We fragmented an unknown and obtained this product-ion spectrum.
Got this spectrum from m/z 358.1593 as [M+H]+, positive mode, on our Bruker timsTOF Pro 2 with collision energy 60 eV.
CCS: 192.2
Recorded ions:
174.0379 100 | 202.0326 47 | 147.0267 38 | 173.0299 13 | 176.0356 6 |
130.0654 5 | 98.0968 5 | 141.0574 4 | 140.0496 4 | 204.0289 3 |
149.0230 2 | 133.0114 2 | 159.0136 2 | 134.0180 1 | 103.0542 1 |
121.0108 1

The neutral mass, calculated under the [M+H]+ assumption, is 358.1593 - 1.0073 = 357.1520 Da.
Taking C19H23N3O2S from the 65 candidates at 10 ppm (+2.6 ppm error, RDBE 10).
Interpretation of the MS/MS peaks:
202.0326 C11H8NOS+, loss of C8H16N2O
174.0379 C10H8NS+, loss of C9H16N2O2
173.0299 C10H7NS+, loss of C9H17N2O2
98.0968 C6H12N+, loss of C13H12N2O2S
Rough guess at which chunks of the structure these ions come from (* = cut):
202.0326 *C(=O)c1ccc(-c2cccs2)nc1C
174.0379 *c1ccc(-c2cccs2)nc1C
173.0299 *c1ccc(-c2cccs2)nc1C
98.0968 *NC1(*)CCCCC1
Identity: 2-methyl-N-[1-(methylcarbamoyl)cyclohexyl]-6-(thiophen-2-yl)pyridine-3-carboxamide, C19H23N3O2S, structure CNC(=O)C1(NC(=O)c2ccc(-c3cccs3)nc2C)CCCCC1.
